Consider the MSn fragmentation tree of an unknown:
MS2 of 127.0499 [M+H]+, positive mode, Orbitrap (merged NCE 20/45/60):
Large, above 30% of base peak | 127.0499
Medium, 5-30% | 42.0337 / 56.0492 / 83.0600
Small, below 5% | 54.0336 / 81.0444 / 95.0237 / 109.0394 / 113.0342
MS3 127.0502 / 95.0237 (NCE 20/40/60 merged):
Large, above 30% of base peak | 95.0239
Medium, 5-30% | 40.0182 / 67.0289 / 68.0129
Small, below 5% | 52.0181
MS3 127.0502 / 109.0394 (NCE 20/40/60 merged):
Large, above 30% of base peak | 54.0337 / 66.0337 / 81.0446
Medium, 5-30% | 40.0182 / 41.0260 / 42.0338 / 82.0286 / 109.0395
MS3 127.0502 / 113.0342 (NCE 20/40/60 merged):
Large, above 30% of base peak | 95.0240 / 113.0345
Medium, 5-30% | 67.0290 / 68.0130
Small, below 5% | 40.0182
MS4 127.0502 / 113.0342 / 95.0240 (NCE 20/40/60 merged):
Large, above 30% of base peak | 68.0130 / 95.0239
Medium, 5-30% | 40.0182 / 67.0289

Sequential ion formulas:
C5H7N2O2+, minus CH4O gives C4H3N2O+
C5H7N2O2+, minus H2O gives C5H5N2O+
C5H7N2O2+, minus CH2 gives C4H5N2O2+, minus H2O gives C4H3N2O+
FORMULA: C5H6N2O2
SMILES: c1ncn(C)c1C(=O)O
